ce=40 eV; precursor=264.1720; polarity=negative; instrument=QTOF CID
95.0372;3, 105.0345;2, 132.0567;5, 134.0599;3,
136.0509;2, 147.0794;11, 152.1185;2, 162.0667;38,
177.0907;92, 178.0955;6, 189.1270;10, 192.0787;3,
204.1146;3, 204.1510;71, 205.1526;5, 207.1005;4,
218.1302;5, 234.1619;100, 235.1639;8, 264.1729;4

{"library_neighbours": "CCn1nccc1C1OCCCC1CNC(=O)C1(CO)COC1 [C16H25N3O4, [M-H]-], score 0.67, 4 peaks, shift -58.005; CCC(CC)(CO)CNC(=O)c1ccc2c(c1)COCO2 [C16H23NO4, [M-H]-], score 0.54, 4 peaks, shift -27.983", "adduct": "[M-H]-", "candidate_formulas": "C14H23N3O2 (+0.9 ppm), C7H23N9S (-1.6 ppm), C11H24FN3O3 (-3.4 ppm), C12H28NO3P (-5.3 ppm), C13H28ClNO2 (-6.0 ppm); 7 CHNOPSFCl formulas within 10 ppm", "formula": "C14H23N3O2", "smiles": "Cn1nc(CC(C)(C)C)cc1NC(=O)C1(C)COC1"}
